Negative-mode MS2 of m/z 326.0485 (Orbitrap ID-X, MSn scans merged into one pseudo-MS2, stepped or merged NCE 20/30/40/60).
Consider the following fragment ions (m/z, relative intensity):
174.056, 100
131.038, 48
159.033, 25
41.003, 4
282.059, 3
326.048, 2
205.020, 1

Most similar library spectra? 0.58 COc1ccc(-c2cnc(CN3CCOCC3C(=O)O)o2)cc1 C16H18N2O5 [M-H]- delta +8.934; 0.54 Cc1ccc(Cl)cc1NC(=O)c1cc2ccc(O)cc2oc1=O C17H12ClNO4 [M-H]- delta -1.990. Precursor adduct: [M-H]-. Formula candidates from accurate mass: C9H14F5NO4S (-1.8 ppm), C17H13NO4S (-2.3 ppm), C10H10FN7O3S (+2.4 ppm), C9H12ClF2N5O4 (+3.6 ppm); 42 CHNOPSFCl formulas within 5 ppm. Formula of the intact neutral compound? C17H13NO4S. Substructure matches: carboxylic acid, benzene ring, pyridine. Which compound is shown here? 2-[(1,2-Dihydro-4-hydroxy-1-methyl-2-oxo-3-quinolinyl)thio]benzoic acid. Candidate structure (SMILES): Cn1c(=O)c(Sc2ccccc2C(=O)O)c(O)c2ccccc21.
